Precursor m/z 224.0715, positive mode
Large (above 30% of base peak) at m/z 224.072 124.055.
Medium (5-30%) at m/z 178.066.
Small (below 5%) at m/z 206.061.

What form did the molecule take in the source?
[M+H]+
What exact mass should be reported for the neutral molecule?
223.0645
Proposed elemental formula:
C11H10FNO3
Fragment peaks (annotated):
178.066 C10H9FNO+, 124.055 C7H7FN+
Moieties:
carboxylic acid, lactam, benzene ring, aryl fluoride
Can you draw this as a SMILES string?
O=C(O)C1CC(=O)N(c2ccc(F)cc2)C1
Which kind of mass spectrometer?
Orbitrap ID-X
Energy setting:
NCE 20
